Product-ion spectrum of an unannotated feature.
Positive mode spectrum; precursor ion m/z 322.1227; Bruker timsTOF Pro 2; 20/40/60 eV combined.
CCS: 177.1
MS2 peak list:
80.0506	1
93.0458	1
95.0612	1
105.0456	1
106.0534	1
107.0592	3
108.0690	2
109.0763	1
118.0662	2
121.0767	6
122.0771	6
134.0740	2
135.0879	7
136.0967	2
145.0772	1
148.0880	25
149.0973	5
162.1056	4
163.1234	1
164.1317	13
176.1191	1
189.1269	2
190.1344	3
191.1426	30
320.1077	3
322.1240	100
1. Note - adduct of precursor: [M+H]+
2. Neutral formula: C15H19N3O3S
3. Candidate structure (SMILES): c1(S(=O)(=O)Nc2cnc(N3CCCCC3)c(C)c2)ccoc1
